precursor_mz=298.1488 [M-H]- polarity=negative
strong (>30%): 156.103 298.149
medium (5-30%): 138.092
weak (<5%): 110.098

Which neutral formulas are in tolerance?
C15H25NO3S (+1.9 ppm), C10H26ClN5OS (+4.7 ppm), C11H25NO8 (-6.5 ppm), C14H28Cl2FN (-7.4 ppm), C15H22FNO4 (+9.3 ppm); 19 CHNOPSFCl formulas within 10 ppm
What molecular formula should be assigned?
C15H25NO3S
Inferred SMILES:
O=C(O)CCC1CCCCN1C(=O)CC1CCSCC1
Instrument:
Bruker timsTOF Pro 2
Which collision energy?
stepped 20/40/60 eV
CCS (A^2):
173.1
